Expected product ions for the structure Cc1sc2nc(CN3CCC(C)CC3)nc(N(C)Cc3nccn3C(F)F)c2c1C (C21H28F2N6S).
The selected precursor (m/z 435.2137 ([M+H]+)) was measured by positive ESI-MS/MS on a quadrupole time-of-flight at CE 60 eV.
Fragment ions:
(112.1124, 0.34) [C7H14N+]
(131.0418, 0.19) [C5H5F2N2+]
(152.0418, 0.16)
(167.0641, 0.77)
(176.0408, 0.17)
(177.0484, 0.42) [C9H9N2S+]
(179.0635, 0.19) [C9H11N2S+]
(191.0643, 0.28) [C10H11N2S+]
(205.0672, 0.41)
(206.0739, 0.31) [C10H12N3S+]
(207.0831, 1.00)
(220.0908, 0.21) [C11H14N3S+]
(254.0626, 0.38) [C13H10N4S+]
(257.0851, 0.18) [C13H13N4S+]
(269.0861, 0.75) [C14H13N4S+]
(274.0678, 0.17)
(281.0727, 0.21)
(289.0925, 0.41) [C14H14FN4S+]
(296.0967, 0.31) [C15H14N5S+]
(309.0983, 0.56)
